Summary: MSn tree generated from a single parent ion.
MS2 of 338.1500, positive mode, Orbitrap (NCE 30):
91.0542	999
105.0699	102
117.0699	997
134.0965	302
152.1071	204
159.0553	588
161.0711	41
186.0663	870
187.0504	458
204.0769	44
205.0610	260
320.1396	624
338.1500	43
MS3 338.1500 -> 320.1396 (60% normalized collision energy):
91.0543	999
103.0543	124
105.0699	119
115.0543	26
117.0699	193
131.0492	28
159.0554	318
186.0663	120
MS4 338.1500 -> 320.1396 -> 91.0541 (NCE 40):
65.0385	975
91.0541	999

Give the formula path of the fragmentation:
C19H20N3O3+ -(H2O)-> C19H18N3O2+ -(C12H11N3O2)-> C7H7+
Note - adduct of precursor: [M+H]+. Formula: C19H19N3O3. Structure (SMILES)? O=C(Cc1n[nH]c(=O)c2ccccc12)NC(CO)Cc1ccccc1.
